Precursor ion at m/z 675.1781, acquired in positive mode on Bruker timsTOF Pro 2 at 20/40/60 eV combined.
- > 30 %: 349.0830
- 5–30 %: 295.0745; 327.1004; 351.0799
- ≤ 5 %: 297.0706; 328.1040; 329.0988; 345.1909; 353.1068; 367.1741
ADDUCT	[2M+Na]+
FORMULA	C14H18N2O5S
FRAGMENTS	349.0830 C14H18N2NaO5S+, 295.0745 C13H15N2O4S+
SMILES	COC(=O)c1ccc(C(=O)NC2CCCN(C(=O)OC)C2)s1
